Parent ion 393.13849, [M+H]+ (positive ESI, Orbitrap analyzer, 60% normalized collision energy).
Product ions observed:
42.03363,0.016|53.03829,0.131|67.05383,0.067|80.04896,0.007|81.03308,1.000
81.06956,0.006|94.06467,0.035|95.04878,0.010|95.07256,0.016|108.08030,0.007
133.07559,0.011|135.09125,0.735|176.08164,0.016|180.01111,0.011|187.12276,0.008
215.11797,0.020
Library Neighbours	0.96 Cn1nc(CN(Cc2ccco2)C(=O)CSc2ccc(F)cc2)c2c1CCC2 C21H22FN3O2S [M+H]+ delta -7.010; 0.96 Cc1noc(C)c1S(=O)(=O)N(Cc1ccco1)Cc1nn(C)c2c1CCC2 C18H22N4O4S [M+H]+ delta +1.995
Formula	C21H20N4O2S
Smiles	Cn1nc(CN(Cc2ccco2)C(=O)c2nc3ccccc3s2)c2c1CCC2
